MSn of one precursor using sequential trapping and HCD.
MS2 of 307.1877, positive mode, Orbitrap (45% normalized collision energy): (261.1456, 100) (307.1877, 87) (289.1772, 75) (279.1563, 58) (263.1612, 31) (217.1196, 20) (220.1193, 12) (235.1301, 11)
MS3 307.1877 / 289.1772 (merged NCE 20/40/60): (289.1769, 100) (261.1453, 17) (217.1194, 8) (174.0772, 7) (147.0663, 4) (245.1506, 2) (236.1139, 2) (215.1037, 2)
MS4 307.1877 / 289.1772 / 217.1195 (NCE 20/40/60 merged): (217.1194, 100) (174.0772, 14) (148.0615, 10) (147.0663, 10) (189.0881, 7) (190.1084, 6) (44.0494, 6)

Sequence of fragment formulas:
C14H23N6O2+, minus H2O gives C14H21N6O+, minus C4H8O gives C10H13N6+
Q: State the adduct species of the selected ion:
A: [M+H]+
Q: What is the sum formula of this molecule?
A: C14H22N6O2
Q: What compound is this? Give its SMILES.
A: CCN(CCO)c1nc(N2CCOCC2)c2cnn(C)c2n1
